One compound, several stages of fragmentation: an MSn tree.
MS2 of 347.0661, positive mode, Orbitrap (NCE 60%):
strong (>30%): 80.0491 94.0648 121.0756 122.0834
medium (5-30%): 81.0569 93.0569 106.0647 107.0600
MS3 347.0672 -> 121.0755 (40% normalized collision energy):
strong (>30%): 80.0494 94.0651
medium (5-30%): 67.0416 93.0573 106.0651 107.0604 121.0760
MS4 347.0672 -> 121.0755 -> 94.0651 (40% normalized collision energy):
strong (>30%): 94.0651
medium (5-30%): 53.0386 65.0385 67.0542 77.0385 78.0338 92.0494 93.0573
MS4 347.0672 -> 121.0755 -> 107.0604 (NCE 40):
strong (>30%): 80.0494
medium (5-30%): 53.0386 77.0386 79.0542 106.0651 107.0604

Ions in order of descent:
C14H14F3N2O3S+ -(C7H5F3O3S)-> C7H9N2+ -(CHN)-> C6H8N+
C14H14F3N2O3S+ -(C7H5F3O3S)-> C7H9N2+ -(CH2)-> C6H7N2+
Name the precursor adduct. [M+H-H2O]+. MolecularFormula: C14H15F3N2O4S. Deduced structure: FC(F)(F)Oc1ccc(S(=O)(=O)NCC(O)c2cccn2C)cc1.
